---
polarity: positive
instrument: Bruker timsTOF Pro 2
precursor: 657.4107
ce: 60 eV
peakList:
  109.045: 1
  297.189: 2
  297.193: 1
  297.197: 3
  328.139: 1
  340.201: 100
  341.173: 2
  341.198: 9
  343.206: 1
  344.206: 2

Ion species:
[2M+Na]+
Formula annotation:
C18H27N3O2
Which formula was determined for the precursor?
C36H54N6NaO4+
Annotation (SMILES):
Cc1ccc(CC(C)NC(=O)C2CCCN(C(N)=O)C2)c(C)c1
Compound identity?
N3-[1-(2,4-dimethylphenyl)propan-2-yl]piperidine-1,3-dicarboxamide
